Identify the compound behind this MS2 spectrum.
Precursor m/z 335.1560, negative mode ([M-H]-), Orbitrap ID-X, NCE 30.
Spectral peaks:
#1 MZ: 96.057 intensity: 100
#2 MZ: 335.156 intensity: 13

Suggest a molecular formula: C16H24N4O2S. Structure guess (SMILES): Cc1cc(C)c(S(=O)(=O)NCC(C)n2nc(C)nc2C)c(C)c1. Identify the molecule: N-[2-(3,5-dimethyl-1H-1,2,4-triazol-1-yl)propyl]-2,4,6-trimethylbenzenesulfonamide.
